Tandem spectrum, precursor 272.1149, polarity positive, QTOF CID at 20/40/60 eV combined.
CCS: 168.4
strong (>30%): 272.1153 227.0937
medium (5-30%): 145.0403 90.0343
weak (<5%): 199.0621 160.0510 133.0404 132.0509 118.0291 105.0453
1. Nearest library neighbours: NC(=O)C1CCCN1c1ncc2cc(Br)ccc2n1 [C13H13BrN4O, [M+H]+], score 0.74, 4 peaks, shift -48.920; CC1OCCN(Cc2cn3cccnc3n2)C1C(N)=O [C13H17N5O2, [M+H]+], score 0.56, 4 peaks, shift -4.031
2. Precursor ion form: [M+H]+
3. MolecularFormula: C13H13N5O2
4. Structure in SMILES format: n1c(C2CC2)n[nH]c1-c1ccc(NC(=O)C(N)=O)cc1
